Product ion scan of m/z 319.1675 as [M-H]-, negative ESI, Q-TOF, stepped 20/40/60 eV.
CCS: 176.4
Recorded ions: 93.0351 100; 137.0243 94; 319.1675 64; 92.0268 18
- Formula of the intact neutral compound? C17H24N2O4
- Structure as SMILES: O=C(NCCOc1ccc(C(=O)O)cc1)C1CCCN1CCC
- Compound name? 4-{2-[(1-propylpyrrolidin-2-yl)formamido]ethoxy}benzoic acid
